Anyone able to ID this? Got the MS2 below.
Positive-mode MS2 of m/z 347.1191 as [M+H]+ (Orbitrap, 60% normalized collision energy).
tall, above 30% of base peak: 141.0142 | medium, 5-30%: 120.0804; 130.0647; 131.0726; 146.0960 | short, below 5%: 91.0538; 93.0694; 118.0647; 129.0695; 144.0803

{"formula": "C18H16F2N2O3", "smiles": "Cc1ccc(N2CC(CNC(=O)c3c(F)cccc3F)OC2=O)cc1"}
